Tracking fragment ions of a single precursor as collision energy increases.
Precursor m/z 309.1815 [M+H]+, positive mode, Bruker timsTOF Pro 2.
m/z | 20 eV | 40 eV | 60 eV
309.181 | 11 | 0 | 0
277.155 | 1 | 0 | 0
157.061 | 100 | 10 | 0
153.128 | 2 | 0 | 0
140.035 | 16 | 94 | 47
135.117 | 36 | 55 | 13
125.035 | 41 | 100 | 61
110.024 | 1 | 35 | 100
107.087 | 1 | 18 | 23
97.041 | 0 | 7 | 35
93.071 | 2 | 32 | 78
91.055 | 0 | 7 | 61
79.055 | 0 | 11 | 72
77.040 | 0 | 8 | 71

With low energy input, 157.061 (C6H9N2O3+) is the prominent product ion; with high energy input, 110.024 (C5H4NO2+) is.
Fragments	157.061 C6H9N2O3+, 140.035 C6H6NO3+, 135.117 C10H15+, 125.035 C5H5N2O2+, 110.024 C5H4NO2+, 107.087 C8H11+, 97.041 C4H5N2O+, 93.071 C7H9+
Formula	C16H24N2O4
Smiles	COC(=O)c1ncoc1CNC(=O)CCCC1CCCCC1
